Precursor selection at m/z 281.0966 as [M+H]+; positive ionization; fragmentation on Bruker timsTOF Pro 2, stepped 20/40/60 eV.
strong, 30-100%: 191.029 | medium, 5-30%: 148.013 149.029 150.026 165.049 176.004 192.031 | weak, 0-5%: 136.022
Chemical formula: C13H16N2O3S
Structure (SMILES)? Cn1c(=NC(=O)C(O)C(C)(C)O)sc2ccccc21
